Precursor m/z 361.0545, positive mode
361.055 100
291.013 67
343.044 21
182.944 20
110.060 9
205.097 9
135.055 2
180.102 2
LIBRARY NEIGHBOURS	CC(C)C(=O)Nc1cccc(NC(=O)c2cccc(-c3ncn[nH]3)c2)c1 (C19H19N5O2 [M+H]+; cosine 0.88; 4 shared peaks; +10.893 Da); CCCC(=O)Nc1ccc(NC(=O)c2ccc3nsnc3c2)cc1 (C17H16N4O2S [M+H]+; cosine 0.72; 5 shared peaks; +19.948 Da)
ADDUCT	[M+H]+
NEUTRAL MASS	360.0473
FORMULA	C17H17BrN2O2
PRECURSOR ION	C17H18BrN2O2+
CLASS	Anilides
SMILES	CCCC(=O)Nc1cccc(NC(=O)c2ccccc2Br)c1
INSTRUMENT	Orbitrap ID-X
COLLISION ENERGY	NCE 20
